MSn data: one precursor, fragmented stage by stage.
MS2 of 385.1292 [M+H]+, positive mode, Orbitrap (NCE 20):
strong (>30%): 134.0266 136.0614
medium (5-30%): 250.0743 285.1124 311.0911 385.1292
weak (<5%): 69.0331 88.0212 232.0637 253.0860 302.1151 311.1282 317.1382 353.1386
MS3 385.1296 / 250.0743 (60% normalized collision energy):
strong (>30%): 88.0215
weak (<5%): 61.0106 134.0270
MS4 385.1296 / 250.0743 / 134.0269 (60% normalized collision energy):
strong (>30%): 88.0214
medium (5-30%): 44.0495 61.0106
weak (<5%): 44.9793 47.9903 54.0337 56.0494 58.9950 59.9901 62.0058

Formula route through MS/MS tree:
C14H21N6O5S+, minus C5H5N5 gives C9H16NO5S+, minus C5H8O3 gives C4H8NO2S+
formula: C14H20N6O5S
np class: Carbohydrates; Nucleosides; Purine nucleos(t)ides
smiles: Nc1ncnc2c1ncn2C1OC(CSCCC(N)C(=O)O)C(O)C1O
name: S-adenosylhomocysteine
